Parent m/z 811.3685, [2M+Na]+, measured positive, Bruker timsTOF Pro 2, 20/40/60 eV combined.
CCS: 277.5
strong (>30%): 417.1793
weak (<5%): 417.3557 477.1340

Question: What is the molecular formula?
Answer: C23H26N2O4
Question: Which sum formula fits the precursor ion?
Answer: C46H52N4NaO8+
